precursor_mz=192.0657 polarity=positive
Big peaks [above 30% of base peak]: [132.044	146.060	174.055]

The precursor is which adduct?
[M+H]+
Write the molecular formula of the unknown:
C10H9NO3
Give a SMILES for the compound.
c1cccc2oc(CCC(=O)O)nc12
Common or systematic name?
3-(1,3-benzoxazol-2-yl)propanoic acid
Instrument:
Orbitrap ID-X
CE:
30% (normalized)
